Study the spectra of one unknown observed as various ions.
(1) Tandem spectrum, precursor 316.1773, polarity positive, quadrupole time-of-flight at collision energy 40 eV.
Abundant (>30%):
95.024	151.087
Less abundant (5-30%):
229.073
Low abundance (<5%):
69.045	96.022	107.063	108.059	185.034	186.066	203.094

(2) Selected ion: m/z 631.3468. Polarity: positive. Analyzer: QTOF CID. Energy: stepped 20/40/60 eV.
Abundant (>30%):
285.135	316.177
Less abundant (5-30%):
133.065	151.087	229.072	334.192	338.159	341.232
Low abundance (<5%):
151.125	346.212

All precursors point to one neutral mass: 315.1700 from 316.1773 as [M+H]+, 315.1698 from 631.3468 as [2M+H]+.
Q: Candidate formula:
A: C16H21N5O2
Q: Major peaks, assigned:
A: from the [M+H]+ precursor, 229.073 C11H9N4O2+, 203.094 C10H11N4O+, 151.087 C8H11N2O+, 95.024 C4H3N2O+, 69.045 C3H5N2+
Q: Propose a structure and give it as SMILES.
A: CNC(=O)Nc1ccc(NC(=O)c2cnn(CC(C)C)c2)cc1
